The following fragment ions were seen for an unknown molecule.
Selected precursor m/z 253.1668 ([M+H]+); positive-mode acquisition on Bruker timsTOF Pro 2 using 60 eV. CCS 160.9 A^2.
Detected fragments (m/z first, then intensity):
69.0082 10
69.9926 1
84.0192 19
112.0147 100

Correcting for [M+H]+, the parent compound comes out at 253.1668 - 1.0073 = 252.1595 Da.
7 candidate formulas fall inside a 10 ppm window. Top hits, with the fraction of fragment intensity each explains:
C10H25N2O3P -3.0 ppm, 91%
C12H20N4O2 +3.6 ppm, 100%
C11H25ClN2O2 -3.7 ppm, 77%
C11H24O6 +8.9 ppm, 0%
The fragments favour C12H20N4O2 (+3.6 ppm; RDBE 5).
What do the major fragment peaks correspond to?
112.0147 C3H2N3O2+, loss of C9H19N
84.0192 C2H2N3O+, loss of C10H19NO
69.0082 C2HN2O+, loss of C10H20N2O
Each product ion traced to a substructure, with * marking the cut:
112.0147 *C(=O)c1nc(=O)[nH][nH]1
84.0192 *c1nc(=O)[nH][nH]1
Verdict: C1CN(C(=O)c2nc(=O)[nH][nH]2)CC1C(CC)CC (formula C12H20N4O2).
